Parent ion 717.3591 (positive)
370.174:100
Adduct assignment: [2M+Na]+
Neutral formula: C18H25N3O4
Annotate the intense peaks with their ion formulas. 370.174 C18H25N3NaO4+
Which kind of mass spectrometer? Bruker timsTOF Pro 2
Collision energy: 60 eV
CCS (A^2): 258.6
